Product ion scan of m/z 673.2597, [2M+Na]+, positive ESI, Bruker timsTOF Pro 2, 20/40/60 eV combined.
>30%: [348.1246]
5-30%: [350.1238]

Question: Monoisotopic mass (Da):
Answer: 325.1348
Question: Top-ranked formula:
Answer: C16H23NO4S
Question: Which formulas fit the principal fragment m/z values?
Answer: 348.1246 C16H23NNaO4S+
